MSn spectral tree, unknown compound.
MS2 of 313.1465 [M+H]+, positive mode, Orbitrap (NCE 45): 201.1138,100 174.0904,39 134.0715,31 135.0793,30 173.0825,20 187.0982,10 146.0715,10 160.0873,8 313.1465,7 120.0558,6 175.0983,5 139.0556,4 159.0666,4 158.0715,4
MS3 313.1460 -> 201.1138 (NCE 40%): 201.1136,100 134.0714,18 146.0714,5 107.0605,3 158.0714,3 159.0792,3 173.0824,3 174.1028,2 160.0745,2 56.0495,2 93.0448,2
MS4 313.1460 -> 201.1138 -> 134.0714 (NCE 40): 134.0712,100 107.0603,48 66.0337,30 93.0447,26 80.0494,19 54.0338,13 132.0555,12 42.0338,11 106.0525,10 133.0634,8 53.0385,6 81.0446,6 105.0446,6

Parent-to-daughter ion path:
C17H18FN4O+ -(C6H5FO)-> C11H13N4+
formula: C17H17FN4O
smiles: c12cc(C3CC3)nn1ccnc2NCCOc1ccc(F)cc1
name: 2-cyclopropyl-N-[2-(4-fluorophenoxy)ethyl]pyrazolo[1,5-a]pyrazin-4-amine
